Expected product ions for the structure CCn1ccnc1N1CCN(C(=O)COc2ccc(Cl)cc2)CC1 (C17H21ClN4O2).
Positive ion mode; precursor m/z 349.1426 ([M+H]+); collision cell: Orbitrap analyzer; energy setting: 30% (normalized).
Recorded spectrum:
222.1476   1000, 221.1398   452, 110.0710   391, 136.0868   345, 203.1290   253, 112.0755   232, 349.1426   195, 113.0833   156, 135.0789   151, 193.1448   95
